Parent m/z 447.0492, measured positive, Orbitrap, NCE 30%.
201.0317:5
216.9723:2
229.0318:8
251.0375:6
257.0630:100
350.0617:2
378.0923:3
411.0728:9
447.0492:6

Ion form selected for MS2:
[M+H]+
What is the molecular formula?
C22H19ClO4S2
Formula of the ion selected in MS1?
C22H20ClO4S2+
Top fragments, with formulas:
411.0728 C22H19O4S2+, 257.0630 C15H13O2S+, 229.0318 C13H9O2S+
Which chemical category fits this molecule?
Benzene and substituted derivatives / Benzenesulfonyl compounds
Tentative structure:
CS(=O)(=O)c1ccc(C(=O)C2=C(Sc3ccccc3)C3CCC(C3)C2=O)c(Cl)c1
Any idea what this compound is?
Benzobicyclon
